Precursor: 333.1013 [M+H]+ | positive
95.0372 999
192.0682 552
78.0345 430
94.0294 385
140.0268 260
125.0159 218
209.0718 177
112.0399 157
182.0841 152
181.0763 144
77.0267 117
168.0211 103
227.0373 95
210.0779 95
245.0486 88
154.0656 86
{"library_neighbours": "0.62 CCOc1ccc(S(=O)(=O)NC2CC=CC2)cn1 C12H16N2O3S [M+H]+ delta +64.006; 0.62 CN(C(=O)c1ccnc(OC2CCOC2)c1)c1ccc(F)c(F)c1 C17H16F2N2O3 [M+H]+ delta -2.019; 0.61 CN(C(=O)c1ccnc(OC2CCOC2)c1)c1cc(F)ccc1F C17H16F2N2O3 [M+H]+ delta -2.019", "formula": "C17H17ClN2O3", "precursor_ion": "C17H18ClN2O3+", "fragments": "209.0718 C13H9N2O+, 192.0682 C13H8N2+, 182.0841 C12H10N2+, 181.0763 C12H9N2+, 140.0268 C7H7ClN+, 125.0159 C7H6Cl+, 94.0294 C5H4NO+, 78.0345 C5H4N+", "smiles": "Cc1ccc(Cl)cc1NC(=O)c1ccnc(OC2CCOC2)c1", "instrument": "Bruker timsTOF Pro 2", "collision_energy": "60 eV", "ccs": "180.3"}
